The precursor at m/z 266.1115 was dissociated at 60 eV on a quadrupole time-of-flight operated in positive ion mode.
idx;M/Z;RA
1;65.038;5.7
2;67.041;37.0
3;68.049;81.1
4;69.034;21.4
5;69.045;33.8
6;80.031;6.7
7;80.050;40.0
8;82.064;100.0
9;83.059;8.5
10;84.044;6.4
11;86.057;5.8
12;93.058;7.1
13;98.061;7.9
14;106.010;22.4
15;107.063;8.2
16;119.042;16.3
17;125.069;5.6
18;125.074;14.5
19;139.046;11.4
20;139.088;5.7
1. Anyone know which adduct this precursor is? [M+H]+
2. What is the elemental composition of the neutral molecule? C10H14F3N3O2
3. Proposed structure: Cc1noc(C)c1CN(C)C(=O)NCC(F)(F)F
